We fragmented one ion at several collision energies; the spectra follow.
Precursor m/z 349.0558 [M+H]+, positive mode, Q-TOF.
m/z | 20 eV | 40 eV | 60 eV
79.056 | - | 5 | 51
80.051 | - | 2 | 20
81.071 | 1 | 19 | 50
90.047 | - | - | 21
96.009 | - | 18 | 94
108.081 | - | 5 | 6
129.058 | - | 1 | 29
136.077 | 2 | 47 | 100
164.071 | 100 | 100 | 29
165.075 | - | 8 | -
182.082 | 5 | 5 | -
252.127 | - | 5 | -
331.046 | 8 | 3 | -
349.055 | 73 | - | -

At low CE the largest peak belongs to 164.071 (C9H10NO2+); by high CE, 136.077 (C8H10NO+) is largest.
Major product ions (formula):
164.071 C9H10NO2+, 136.077 C8H10NO+, 96.009 C4H2NO2+, 90.047 C7H6+, 80.051 C5H6N+
Proposed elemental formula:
C16H17BrN2O2
Report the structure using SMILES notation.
c1c(Br)ccc(NC(=O)c2coc(C3CCCC3)n2)c1C
